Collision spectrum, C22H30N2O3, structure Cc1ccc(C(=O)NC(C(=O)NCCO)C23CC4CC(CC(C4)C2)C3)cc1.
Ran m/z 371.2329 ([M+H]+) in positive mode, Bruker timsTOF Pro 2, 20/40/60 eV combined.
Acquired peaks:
m/z,Int.,annotation
91.0554,0.206,C7H7+
119.0502,1.000,C8H7O+
282.1864,0.874,C19H24NO+
310.1808,0.505,C20H24NO2+
